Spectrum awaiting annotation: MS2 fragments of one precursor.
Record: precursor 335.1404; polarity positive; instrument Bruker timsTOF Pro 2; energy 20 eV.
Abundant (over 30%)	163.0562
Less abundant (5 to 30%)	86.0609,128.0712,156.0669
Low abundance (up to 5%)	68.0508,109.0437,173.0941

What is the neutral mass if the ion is [M+H]+? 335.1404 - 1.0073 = 334.1331 Da.
Taking C17H19FN2O4 from the 63 candidates at 10 ppm (+0.7 ppm error, RDBE 9).
Fragment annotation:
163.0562 C10H8FO+, loss of C7H12N2O3
128.0712 C6H10NO2+, loss of C11H10FNO2
86.0609 C4H8NO+, loss of C13H12FNO3
The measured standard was (2R,4R)-1-acetyl-N-[(5-fluoro-3-methyl-1-benzofuran-2-yl)methyl]-4-hydroxypyrrolidine-2-carboxamide (C17H19FN2O4), SMILES CC(=O)N1CC(O)CC1C(=O)NCc1oc2ccc(F)cc2c1C.
